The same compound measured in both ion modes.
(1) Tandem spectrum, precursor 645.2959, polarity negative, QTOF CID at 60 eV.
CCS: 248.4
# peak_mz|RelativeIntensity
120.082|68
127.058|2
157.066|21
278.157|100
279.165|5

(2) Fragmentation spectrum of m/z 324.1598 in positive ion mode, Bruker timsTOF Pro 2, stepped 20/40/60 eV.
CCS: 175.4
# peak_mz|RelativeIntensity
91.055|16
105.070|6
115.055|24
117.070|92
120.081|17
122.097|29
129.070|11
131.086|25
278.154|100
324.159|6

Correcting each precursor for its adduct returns 323.1516 from 645.2959 as [2M-H]-; 323.1525 from 324.1598 as [M+H]+.
Molecular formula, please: C20H21NO3. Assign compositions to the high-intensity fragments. from the [M+H]+ precursor, 278.154 C19H20NO+; 131.086 C10H11+; 122.097 C8H12N+; 117.070 C9H9+; 115.055 C9H7+. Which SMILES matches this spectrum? C1Cc2ccccc2C1CC(=O)Nc1cccc(C(C)C(=O)O)c1.
